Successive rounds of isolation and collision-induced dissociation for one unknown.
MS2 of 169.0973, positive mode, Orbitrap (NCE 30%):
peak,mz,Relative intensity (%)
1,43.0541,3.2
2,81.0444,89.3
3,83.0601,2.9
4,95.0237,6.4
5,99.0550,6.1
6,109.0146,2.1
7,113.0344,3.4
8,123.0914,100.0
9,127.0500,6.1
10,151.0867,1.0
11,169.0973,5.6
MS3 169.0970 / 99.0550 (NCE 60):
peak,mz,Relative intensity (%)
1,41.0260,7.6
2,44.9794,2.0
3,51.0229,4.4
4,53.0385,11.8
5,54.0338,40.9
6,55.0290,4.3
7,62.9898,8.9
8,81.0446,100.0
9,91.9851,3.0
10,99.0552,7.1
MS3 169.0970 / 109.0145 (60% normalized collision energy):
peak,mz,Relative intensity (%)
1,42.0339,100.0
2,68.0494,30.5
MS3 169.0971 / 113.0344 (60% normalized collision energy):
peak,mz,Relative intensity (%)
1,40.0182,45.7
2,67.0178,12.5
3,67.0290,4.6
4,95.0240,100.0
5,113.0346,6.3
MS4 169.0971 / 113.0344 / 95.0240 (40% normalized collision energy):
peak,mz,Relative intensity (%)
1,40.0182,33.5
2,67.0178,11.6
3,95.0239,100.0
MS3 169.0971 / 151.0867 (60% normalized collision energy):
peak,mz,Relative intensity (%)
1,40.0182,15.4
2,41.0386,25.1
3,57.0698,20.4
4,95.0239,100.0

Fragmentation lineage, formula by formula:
C8H13N2O2+, minus C4H6O gives C4H7N2O+
C8H13N2O2+, minus C4H8 gives C4H5N2O2+, minus H2O gives C4H3N2O+
C8H13N2O2+, minus H2O gives C8H11N2O+
adduct: [M+H]+
formula: C8H12N2O2
smiles: CC(C)n1ccc(CC(=O)O)n1
